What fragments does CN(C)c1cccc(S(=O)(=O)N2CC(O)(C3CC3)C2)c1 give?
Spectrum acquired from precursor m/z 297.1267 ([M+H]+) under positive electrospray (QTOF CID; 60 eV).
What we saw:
[
65.039: 3 (C5H5+)
69.034: 2 (C4H5O+)
77.039: 43 (C6H5+)
78.034: 4 (C5H4N+)
79.054: 41 (C6H7+)
80.050: 5 (C5H6N+)
83.050: 4 (C5H7O+)
91.055: 6 (C7H7+)
94.066: 2 (C6H8N+)
104.050: 7 (C7H6N+)
105.058: 8 (C7H7N+)
106.066: 100 (C7H8N+)
118.066: 2 (C8H8N+)
120.081: 7 (C8H10N+)
121.089: 70 (C8H11N+)
]
